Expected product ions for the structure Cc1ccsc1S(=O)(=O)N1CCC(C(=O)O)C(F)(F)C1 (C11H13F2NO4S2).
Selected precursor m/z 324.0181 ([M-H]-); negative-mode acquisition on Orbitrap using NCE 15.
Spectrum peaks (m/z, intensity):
62.9883 (61), 97.0115 (29, C5H5S-), 160.9728 (999), 260.0213 (446, C10H11FNO2S2-), 324.0176 (253, C11H12F2NO4S2-)
